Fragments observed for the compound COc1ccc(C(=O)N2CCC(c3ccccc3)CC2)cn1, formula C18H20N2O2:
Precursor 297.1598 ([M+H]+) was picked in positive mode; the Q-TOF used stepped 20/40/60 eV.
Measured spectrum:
80.0501 : 4 | 91.0547 : 6 | 93.0215 : 6 | 95.0134 : 15 | 108.0449 : 15 | 117.0703 : 3 | 136.0399 : 97 | 138.0554 : 4 | 297.1607 : 100.
Collision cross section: 176.4
